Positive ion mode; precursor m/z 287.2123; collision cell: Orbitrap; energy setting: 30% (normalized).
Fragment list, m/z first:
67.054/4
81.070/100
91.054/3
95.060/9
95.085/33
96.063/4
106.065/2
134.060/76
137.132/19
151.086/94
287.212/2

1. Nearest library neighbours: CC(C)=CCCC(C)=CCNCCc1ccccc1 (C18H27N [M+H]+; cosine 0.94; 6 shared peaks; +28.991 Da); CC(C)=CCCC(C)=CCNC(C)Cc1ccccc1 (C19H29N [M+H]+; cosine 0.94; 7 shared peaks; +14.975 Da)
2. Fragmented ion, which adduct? [M+H]+
3. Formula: C18H26N2O
4. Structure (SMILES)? NC(=O)c1ccc(CNC2CCCCC23CCCC3)cc1
